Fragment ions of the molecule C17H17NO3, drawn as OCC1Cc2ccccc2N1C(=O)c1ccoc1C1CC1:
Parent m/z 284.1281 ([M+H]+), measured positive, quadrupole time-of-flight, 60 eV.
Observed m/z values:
222.056 | 2.1
180.082 | 7.8
168.080 | 4.9
167.073 | 7.1
117.058 | 2.8
107.050 | 18.1
79.055 | 36.0
77.039 | 100.0
CCS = 165.1
